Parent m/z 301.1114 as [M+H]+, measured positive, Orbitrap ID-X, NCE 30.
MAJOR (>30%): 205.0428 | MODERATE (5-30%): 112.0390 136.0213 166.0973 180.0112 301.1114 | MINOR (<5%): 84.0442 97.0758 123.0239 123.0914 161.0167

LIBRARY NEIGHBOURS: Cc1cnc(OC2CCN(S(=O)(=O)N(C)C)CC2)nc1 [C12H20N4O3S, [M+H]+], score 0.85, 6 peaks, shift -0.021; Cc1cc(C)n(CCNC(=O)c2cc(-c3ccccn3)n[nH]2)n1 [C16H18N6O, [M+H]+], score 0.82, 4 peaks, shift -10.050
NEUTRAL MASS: 300.1045
CANDIDATE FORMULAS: C15H16N4OS (-1.2 ppm), C16H22Cl2O (-2.2 ppm), C10H19F2N2O4P (-3.1 ppm); 18 CHNOPSFCl formulas within 5 ppm
FORMULA: C15H16N4OS
SMILES: Cc1cc(C)n(CCNC(=O)c2nc3ccccc3s2)n1
